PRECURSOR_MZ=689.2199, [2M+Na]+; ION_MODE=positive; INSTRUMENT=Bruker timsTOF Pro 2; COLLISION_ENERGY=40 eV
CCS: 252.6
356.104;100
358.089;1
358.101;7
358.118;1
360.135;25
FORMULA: C16H19N3O3S
PRECURSOR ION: C32H38N6NaO6S2+
